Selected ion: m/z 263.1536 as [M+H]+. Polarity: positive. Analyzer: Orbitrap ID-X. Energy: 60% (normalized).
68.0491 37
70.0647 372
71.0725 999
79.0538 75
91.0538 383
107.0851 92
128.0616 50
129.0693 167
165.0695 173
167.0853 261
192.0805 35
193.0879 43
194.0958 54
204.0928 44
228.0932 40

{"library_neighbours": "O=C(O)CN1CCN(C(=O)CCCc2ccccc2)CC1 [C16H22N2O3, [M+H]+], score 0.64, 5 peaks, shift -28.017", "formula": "C18H18N2", "precursor_ion": "C18H19N2+", "smiles": "N#CC(c1ccccc1)(c1ccccc1)C1CCNC1", "name": "(S)-2,2-diphenyl-2-(pyrrolidin-3-yl)acetonitrile"}
